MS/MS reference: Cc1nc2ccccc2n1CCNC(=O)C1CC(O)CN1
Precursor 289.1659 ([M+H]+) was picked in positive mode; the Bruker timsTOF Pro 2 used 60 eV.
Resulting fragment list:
133.077 999
86.061 956
68.050 360
72.045 331
92.050 320
